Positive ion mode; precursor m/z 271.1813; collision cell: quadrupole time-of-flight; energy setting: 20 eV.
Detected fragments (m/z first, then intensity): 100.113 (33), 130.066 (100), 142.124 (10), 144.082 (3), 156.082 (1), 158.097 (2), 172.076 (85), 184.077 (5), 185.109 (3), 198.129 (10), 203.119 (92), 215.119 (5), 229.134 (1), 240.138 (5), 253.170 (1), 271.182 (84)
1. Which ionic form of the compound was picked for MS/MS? [M+H]+
2. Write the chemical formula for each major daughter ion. 203.119 C12H15N2O+; 172.076 C11H10NO+; 130.066 C9H8N+
3. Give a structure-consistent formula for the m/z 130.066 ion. C9H8N+
4. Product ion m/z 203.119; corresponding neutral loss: C5H8
5. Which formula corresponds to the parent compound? C17H22N2O
6. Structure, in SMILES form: CC(C1CC1)N(C)C(=O)CCc1ccc2[nH]ccc2c1
